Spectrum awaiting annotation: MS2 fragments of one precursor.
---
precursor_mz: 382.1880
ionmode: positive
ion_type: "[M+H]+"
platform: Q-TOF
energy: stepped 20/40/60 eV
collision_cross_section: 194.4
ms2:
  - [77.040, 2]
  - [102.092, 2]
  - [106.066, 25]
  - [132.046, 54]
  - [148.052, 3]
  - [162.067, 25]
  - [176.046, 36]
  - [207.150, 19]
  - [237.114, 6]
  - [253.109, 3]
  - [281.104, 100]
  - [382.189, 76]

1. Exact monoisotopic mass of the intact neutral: 381.1801
2. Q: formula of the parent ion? C20H24N5O3+
3. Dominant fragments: 281.104 C15H13N4O2+; 237.114 C14H13N4+; 207.150 C12H19N2O+; 176.046 C8H6N3O2+; 162.067 C8H8N3O+; 132.046 C8H6NO+; 106.066 C7H8N+
4. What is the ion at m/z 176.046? C8H6N3O2+
5. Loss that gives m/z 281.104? C5H11NO
6. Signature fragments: 77.040 = phenyl
7. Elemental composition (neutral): C20H23N5O3
8. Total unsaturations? 12
9. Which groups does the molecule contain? amide, phenol, alcohol, tertiary amine, benzene ring, pyridine, piperidine
10. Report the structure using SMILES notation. Cn1ncc2c(O)c(C(=O)Nc3ccccc3CN3CCC(O)CC3)cnc21
11. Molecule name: 4-hydroxy-N-{2-[(4-hydroxypiperidin-1-yl)methyl]phenyl}-1-methyl-1H-pyrazolo[3,4-b]pyridine-5-carboxamide
